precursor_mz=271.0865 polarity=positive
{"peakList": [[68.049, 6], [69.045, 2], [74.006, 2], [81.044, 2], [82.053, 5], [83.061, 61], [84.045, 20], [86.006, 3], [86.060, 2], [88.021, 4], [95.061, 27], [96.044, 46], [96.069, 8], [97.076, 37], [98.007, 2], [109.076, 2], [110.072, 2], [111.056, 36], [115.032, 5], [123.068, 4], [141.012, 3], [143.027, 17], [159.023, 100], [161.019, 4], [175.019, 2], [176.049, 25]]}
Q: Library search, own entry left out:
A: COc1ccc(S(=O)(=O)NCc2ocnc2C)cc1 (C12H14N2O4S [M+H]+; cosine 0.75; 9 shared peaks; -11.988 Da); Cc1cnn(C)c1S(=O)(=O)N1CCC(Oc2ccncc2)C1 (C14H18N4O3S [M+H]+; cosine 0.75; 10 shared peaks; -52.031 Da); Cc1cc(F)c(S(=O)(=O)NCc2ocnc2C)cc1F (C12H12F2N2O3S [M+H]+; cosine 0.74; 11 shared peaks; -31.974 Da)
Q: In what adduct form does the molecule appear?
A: [M+H]+
Q: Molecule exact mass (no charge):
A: 270.0787
Q: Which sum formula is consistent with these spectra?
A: C10H14N4O3S
Q: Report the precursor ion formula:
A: C10H15N4O3S+
Q: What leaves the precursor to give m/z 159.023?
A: C5H8N2O
Q: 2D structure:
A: Cc1nn(C)cc1S(=O)(=O)NCc1ocnc1C
Q: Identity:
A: 1,3-dimethyl-N-[(4-methyl-1,3-oxazol-5-yl)methyl]-1H-pyrazole-4-sulfonamide
Q: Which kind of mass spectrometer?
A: Bruker timsTOF Pro 2
Q: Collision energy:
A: 40 eV
Q: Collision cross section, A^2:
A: 161.1
